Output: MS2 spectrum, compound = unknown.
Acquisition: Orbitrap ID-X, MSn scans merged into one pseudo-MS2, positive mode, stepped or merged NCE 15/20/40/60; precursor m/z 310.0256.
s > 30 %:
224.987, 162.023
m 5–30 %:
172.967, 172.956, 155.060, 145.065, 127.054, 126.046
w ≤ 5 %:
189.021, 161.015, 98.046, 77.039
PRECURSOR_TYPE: [M+H]+. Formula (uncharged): C12H9Cl2N5O. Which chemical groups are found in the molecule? benzene ring, furan, aryl chloride. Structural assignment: Clc1ccc(Cl)c(-c2ccc(CNc3nn[nH]n3)o2)c1.
